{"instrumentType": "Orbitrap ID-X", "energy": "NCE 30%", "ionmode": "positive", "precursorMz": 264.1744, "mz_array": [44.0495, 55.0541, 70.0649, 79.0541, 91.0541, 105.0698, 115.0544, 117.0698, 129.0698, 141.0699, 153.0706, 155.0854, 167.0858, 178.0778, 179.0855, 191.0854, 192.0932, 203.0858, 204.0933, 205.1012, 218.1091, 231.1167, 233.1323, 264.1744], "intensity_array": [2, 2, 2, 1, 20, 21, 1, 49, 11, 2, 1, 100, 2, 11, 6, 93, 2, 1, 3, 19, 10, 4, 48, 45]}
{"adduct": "[M+H]+", "neutral_mass": "263.1674", "precursor_ion": "C19H22N+", "formula": "C19H21N", "rdbe": "10", "name": "protriptyline", "smiles": "CNCCCC1c2ccccc2C=Cc2ccccc21"}
